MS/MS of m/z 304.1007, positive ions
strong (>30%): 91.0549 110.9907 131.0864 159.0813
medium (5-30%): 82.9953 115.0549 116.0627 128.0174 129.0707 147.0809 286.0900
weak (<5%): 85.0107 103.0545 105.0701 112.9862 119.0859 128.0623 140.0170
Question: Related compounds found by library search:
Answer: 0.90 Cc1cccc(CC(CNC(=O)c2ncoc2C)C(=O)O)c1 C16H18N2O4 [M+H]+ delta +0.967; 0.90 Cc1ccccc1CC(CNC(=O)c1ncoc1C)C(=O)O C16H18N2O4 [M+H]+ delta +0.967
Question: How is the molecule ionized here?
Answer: [M+H]+
Question: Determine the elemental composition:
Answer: C16H17NO3S
Question: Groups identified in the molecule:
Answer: carboxylic acid; amide; benzene ring; thiophene
Question: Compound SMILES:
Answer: Cc1ccccc1CC(CNC(=O)c1ccsc1)C(=O)O
Question: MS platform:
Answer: Bruker timsTOF Pro 2
Question: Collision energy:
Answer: stepped 20/40/60 eV
Question: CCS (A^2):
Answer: 165.0
